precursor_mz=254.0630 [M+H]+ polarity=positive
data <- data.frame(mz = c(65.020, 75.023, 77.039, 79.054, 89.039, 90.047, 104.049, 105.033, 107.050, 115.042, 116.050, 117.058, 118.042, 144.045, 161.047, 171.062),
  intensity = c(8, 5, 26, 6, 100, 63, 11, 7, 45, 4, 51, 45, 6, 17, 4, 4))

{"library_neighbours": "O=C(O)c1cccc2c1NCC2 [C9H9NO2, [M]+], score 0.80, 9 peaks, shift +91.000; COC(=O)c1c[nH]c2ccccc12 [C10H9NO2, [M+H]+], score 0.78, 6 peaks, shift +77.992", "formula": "C12H9F2NO3", "fragments": "116.050 C8H6N+; 90.047 C7H6+; 89.039 C7H5+", "diagnostic_ions": "105.033 = benzoyl; 77.039 = phenyl", "name": "2,2-difluoroethyl 4-(1,3-oxazol-5-yl)benzoate", "smiles": "O=C(OCC(F)F)c1ccc(-c2cnco2)cc1", "instrument": "Bruker timsTOF Pro 2", "collision_energy": "60 eV", "ccs": "163.2"}
